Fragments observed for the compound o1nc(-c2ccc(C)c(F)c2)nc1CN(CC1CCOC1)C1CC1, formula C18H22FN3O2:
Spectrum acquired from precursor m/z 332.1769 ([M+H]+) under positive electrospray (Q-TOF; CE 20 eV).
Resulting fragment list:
84.081 / 100 C5H10N+; 154.123 / 47 C9H16NO+; 163.067 / 16 C9H8FN2+; 262.135 / 16 C14H17FN3O+; 332.177 / 4 C18H23FN3O2+.
CCS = 181.3
